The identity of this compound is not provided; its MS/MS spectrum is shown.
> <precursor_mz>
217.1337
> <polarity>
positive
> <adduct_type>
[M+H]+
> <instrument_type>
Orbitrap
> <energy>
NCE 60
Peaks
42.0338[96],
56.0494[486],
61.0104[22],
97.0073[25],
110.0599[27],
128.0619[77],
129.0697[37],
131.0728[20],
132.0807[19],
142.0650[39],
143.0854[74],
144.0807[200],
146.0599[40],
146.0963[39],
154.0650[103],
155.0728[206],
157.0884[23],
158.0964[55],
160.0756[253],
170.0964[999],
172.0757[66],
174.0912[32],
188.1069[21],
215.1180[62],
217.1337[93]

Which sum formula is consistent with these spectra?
C13H16N2O
Which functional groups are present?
lactam; secondary amine; benzene ring; piperidine
Deduced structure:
Cc1ccc2c(c1)C1(CCNCC1)C(=O)N2
